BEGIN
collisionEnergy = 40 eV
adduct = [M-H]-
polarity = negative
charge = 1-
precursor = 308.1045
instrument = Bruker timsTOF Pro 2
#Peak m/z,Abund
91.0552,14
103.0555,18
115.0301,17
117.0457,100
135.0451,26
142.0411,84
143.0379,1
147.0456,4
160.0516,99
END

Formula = C17H15N3O3
Smiles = O=C(O)c1ccc(CCNC(=O)c2cccc3cn[nH]c23)cc1
